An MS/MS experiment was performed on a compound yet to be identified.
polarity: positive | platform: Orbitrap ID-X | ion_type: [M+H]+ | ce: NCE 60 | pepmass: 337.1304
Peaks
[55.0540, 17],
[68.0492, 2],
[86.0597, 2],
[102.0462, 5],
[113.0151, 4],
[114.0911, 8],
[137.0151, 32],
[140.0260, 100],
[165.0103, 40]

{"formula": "C17H21ClN2O3", "groups": "amide; benzene ring; morpholine; aryl chloride", "smiles": "CC(=O)NC(CC(=O)N1CCOCC12CC2)c1ccc(Cl)cc1"}
